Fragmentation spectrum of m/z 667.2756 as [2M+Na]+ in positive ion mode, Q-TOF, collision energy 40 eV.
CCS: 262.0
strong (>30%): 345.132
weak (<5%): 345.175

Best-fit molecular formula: C18H18N4O2
Major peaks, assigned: 345.132 C18H18N4NaO2+
